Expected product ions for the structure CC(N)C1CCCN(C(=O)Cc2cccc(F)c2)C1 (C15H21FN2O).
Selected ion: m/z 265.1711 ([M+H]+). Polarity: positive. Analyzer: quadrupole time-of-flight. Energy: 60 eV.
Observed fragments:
+ below 5% | 82.0657, 83.0736, 89.0391
++ 5-30% | 83.0298, 84.0814, 112.1128
+++ above 30% of base peak | 109.0458
